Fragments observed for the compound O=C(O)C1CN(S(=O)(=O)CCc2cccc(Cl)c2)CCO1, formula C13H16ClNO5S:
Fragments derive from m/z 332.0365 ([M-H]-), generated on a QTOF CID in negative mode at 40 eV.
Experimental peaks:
M/Z = 130.051,75.985,105.996,150.023,153.012,158.081
Rel. Int. = 100,27,17,16,10,9
CCS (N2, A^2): 180.7
